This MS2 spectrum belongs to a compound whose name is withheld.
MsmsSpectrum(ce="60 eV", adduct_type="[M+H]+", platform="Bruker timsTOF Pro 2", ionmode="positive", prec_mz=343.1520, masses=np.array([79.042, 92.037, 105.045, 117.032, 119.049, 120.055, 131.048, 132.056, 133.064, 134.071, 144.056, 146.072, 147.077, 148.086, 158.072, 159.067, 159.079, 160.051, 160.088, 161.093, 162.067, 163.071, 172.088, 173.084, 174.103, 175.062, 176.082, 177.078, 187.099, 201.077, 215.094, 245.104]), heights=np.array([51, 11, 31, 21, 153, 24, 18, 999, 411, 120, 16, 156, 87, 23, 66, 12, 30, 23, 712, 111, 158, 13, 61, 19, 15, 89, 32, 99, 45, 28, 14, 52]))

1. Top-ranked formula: C16H18N6O3
2. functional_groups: amide, pyridine, imidazole, pyrazole
3. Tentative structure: Cn1cc(OC2COCC2NC(=O)c2cncc3ncn(C)c23)cn1
4. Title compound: 1-methyl-N-[(3S,4S)-4-[(1-methyl-1H-pyrazol-4-yl)oxy]oxolan-3-yl]-1H-imidazo[4,5-c]pyridine-7-carboxamide
